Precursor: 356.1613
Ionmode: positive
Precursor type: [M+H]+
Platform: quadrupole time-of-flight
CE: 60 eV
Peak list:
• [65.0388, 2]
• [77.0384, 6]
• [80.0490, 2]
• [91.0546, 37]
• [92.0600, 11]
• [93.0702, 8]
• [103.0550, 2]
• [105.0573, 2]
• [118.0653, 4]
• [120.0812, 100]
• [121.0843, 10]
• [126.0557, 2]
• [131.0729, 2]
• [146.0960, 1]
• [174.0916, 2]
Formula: C19H21N3O4
Smiles: Cc1ccc(N2CC(C(=O)N3CC(c4cc(CO)on4)C3)CC2=O)cc1
